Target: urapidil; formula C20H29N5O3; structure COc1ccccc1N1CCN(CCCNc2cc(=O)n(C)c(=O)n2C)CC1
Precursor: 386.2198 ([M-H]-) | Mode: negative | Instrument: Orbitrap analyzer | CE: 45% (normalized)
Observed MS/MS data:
strong (>30%): 54.0345 [C3H4N-] 134.0609 [C8H8NO-] 180.0776 [C8H10N3O2-] 217.1343 [C13H17N2O-] 237.1354 [C11H17N4O2-] 386.2199 [C20H28N5O3-]
medium (5-30%): 154.0620 [C6H8N3O2-] 329.1982
